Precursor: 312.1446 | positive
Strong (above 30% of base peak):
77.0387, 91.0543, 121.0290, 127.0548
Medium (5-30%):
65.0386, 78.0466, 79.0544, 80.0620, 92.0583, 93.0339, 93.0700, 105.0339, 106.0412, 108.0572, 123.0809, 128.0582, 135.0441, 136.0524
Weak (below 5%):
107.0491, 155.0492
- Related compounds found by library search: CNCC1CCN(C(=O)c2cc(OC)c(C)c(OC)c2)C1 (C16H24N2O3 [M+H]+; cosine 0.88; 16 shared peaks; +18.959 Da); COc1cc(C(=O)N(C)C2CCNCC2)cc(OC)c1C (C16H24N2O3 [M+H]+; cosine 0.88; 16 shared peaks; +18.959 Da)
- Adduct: [M+H]+
- Possible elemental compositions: C11H17F4N5O (+1.3 ppm), C15H21NO6 (+1.4 ppm), C19H21NOS (+9.4 ppm); 25 CHNOPSFCl formulas within 10 ppm
- Elemental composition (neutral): C15H21NO6
- Assign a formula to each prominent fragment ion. 136.0524 C8H8O2+, 91.0543 C7H7+, 77.0387 C6H5+
- What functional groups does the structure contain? carboxylic acid, amide, methoxy, benzene ring
- Output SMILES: O(C)c1cc(C(=O)N(CCOC)CC(=O)O)cc(OC)c1C
- Instrument: Bruker timsTOF Pro 2
- Energy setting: 60 eV
- Collision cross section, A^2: 172.2
